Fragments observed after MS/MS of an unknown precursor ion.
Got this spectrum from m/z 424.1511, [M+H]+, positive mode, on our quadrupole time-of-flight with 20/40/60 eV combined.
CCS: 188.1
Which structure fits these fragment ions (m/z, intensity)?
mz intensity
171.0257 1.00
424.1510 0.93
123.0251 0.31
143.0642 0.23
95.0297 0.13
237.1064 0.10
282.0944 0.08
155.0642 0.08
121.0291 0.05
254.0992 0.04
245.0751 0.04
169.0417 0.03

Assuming [M+H]+, subtracting the adduct gives 424.1511 - 1.0073 = 423.1438 Da for the neutral.
Of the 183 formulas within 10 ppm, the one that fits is C20H23F2N3O3S (+2.4 ppm, RDBE 10).
How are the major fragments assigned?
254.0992 C13H14F2NO2+, loss of C7H10N2OS
171.0257 C8H5F2O2+, loss of C12H19N3OS
155.0642 C7H11N2S+, loss of C13H13F2NO3
143.0642 C6H11N2S+, loss of C14H13F2NO3
95.0297 C6H4F+, loss of C14H20FN3O3S
Observed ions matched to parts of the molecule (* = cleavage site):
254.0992 *C1CCCN(C(=O)c2ccccc2OC(F)F)C1
171.0257 *C(=O)c1ccccc1OC(F)F
143.0642 *Nc1nc(C(C)C)cs1
Verdict: CC(C)c1csc(NC(=O)C2CCCN(C(=O)c3ccccc3OC(F)F)C2)n1 (formula C20H23F2N3O3S).
